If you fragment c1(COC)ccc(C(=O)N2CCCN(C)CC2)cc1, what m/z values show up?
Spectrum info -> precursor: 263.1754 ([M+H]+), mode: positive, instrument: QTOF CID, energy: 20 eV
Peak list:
89.0393:2 C7H5+
113.1080:4 C6H13N2+
149.0604:100 C9H9O2+
206.1180:42 C12H16NO2+
220.1337:16 C13H18NO2+
263.1761:49 C15H23N2O2+
